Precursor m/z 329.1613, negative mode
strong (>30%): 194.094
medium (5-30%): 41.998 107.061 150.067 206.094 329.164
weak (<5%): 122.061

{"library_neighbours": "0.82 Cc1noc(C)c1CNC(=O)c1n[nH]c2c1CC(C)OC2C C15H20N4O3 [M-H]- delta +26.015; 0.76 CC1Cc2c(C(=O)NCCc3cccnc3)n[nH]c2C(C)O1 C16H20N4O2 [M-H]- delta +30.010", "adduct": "[M-H]-", "candidate_formulas": "C12H23ClN8O (+0.7 ppm), C17H22N4O3 (-1.9 ppm), C14H28F2O4S (+2.8 ppm), C10H27FN6OS2 (+4.2 ppm); 22 CHNOPSFCl formulas within 5 ppm", "formula": "C17H22N4O3", "fragments": "206.094 C10H12N3O2-, 194.094 C9H12N3O2-, 150.067 C7H8N3O-, 107.061 C6H7N2-, 41.998 CNO-", "smiles": "Cc1cc(C)c(CNC(=O)c2n[nH]c3c2CC(C)OC3C)c(=O)[nH]1", "instrument": "Orbitrap ID-X", "collision_energy": "merged NCE 20/30/60"}
